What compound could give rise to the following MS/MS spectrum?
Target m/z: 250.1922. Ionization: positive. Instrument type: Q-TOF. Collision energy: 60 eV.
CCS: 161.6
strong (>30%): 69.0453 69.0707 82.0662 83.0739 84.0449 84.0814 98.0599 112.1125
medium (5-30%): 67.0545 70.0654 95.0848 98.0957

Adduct [M+H]+ -> M = 250.1922 - 1.0073 = 249.1849 Da
My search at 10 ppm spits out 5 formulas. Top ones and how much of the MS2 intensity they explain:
C11H24FN3O2 -1.3 ppm, 57%
C14H23N3O +3.3 ppm, 100%
C12H28NO2P -3.4 ppm, 57%
C13H28ClNO -4.1 ppm, 0%
C7H20FN9 +9.4 ppm, 92%
The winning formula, C14H23N3O, shows a +3.3 ppm deviation and RDBE 5.
Main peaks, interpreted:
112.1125 C7H14N+, loss of C7H10N2O
98.0957 C6H12N+, loss of C8H12N2O
98.0599 C5H8NO+, loss of C9H16N2
84.0814 C5H10N+, loss of C9H14N2O
84.0449 C4H6NO+, loss of C10H18N2
83.0739 C5H9N+, loss of C9H15N2O
82.0662 C5H8N+, loss of C9H16N2O
69.0707 C5H9+, loss of C9H15N3O
69.0453 C3H5N2+, loss of C11H19NO
Here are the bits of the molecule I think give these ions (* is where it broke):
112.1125 *N1CCCCCCC1
69.0453 *n1ccnc1
ID: C1CCCCCCN1C(=O)CC(C)n1ccnc1  FORMULA: C14H23N3O
